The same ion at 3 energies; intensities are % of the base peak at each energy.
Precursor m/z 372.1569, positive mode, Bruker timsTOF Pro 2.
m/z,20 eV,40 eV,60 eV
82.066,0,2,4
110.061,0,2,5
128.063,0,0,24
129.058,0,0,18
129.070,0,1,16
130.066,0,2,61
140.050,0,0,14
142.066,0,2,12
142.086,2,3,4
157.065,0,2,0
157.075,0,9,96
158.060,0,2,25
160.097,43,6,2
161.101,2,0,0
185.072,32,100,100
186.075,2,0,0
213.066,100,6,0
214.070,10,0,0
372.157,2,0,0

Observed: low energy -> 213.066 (C12H9N2O2+) base peak; high energy -> 185.072 (C11H9N2O+) base peak.
Question: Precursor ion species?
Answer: [M+H]+
Question: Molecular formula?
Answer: C19H21N3O5
Question: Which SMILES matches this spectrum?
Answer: COC(=O)C1CC(O)CN(C(=O)Cn2nc(-c3ccccc3)ccc2=O)C1
